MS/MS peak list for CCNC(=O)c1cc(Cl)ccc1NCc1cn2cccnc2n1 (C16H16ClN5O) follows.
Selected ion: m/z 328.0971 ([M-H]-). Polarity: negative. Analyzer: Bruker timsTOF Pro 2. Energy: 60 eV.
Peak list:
'91.0309' '115'
'92.0252' '202'
'93.0451' '157'
'94.0414' '440'
'105.0325' '47'
'118.0412' '1000'
'178.9995' '95'
'240.0313' '36'
Collision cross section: 180.4
